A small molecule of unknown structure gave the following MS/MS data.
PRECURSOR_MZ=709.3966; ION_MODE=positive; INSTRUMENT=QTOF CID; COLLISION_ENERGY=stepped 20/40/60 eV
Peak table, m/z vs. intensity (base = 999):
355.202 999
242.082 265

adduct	[2M+H]+
formula	C21H26N2O3
groups	amide, benzene ring, piperidine, furan
smiles	Cc1ccc(C(=O)N2CC(C)CC(C)C2)cc1NC(=O)c1ccoc1C
